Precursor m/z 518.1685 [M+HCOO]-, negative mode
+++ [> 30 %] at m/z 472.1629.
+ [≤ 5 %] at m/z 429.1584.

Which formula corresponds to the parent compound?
C25H23N5O5
Best-matching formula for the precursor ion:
C26H24N5O7-
Which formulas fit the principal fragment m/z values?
472.1629 C25H22N5O5-
Which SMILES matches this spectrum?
Cc1cc(-c2cc(C(=O)NCc3cccc(C4(C)NC(=O)NC4=O)c3)c3c(C)noc3n2)c(C)o1
Which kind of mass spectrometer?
Orbitrap ID-X
Which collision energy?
NCE 15%
